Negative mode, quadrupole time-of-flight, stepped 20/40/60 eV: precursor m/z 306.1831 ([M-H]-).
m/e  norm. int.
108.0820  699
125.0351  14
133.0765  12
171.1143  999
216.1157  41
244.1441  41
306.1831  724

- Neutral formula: C16H25N3O3
- For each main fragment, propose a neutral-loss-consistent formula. 244.1441 C14H18N3O-; 216.1157 C12H14N3O-; 171.1143 C8H15N2O2-; 108.0820 C7H10N-
- What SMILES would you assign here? CCCc1[nH]ccc1C(=O)N1CCCC1(COC)C(=O)NC
